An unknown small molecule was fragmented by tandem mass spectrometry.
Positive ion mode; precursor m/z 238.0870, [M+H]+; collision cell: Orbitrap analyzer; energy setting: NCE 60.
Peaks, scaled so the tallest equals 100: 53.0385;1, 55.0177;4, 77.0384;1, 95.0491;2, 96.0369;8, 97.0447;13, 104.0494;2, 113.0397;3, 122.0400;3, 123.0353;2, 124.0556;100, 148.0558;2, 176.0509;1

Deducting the [M+H]+ adduct from the precursor gives 238.0870 - 1.0073 = 237.0797 Da.
8 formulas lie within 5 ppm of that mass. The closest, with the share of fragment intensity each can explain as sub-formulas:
C10H14F3NS -0.8 ppm, 86%
C12H12FNO3 -1.7 ppm, 98%
C6H13FN5O2P +2.7 ppm, 98%
Tie-break: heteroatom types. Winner C12H12FNO3 (-1.7 ppm, RDBE 7); runner-up C6H13FN5O2P needs more element kinds.
Annotated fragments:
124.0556 C7H7FN+, loss of C5H6O3
122.0400 C7H5FN+, loss of C5H8O3
97.0447 C6H6F+, loss of C6H7NO3
96.0369 C6H5F+, loss of C6H8NO3
55.0177 C3H3O+, loss of C9H10FNO2
With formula C12H12FNO3, the structure that explains the spectrum is O=C(O)C1CCC(=O)N(c2cccc(F)c2)C1.
